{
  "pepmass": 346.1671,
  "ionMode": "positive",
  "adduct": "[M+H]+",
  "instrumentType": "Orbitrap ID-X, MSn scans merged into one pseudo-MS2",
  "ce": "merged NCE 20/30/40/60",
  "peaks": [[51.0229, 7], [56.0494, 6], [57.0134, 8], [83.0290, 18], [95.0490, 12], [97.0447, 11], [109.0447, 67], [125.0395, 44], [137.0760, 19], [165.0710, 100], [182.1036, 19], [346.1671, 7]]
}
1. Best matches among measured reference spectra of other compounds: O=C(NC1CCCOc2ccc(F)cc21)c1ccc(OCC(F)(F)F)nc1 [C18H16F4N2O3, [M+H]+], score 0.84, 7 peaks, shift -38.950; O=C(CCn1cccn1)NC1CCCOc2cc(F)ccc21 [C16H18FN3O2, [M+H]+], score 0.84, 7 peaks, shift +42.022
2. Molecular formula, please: C17H20FN5O2
3. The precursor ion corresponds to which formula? C17H21FN5O2+
4. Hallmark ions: 109.0447 = fluorobenzyl
5. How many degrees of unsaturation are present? 10
6. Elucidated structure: Cc1nc2n(n1)CCN(C(=O)NC1CCCOc3cc(F)ccc31)C2
